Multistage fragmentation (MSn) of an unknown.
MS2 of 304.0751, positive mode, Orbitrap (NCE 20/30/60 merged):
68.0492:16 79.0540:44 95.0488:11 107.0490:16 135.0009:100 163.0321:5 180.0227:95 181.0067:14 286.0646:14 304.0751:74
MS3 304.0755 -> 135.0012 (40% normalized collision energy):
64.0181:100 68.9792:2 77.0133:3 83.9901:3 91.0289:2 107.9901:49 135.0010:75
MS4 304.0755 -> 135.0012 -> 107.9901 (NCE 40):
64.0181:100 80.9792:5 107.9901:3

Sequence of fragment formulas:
C14H14N3O3S+ -(C8H11NO3)-> C6H3N2S+ -(CHN)-> C5H2NS+
1. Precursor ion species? [M+H]+
2. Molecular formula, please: C14H13N3O3S
3. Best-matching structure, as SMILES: O=C(O)C1CC2CCC1N2C(=O)c1ncnc2ccsc12
